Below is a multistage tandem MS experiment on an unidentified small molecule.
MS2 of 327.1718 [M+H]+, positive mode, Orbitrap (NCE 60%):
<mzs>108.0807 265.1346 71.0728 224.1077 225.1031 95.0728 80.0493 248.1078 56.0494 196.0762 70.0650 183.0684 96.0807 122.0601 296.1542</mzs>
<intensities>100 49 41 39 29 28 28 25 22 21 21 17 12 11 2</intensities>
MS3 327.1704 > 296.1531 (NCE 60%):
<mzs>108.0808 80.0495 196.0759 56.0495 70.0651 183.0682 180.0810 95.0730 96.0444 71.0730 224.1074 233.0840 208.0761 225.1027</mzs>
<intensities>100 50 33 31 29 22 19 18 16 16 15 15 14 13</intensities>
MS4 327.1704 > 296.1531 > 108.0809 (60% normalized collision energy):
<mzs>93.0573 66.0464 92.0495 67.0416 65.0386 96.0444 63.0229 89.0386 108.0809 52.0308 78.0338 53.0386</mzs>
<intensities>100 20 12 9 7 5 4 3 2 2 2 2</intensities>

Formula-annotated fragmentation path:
C19H23N2O3+ -(CH3O)-> C18H20N2O2+ -(C11H10NO2)-> C7H10N+
Q: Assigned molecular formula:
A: C19H22N2O3
Q: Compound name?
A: Humantenmine
Q: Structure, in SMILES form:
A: CCC1=NC2CC3(C(=O)N(OC)c4ccccc43)C3CC1C2CO3
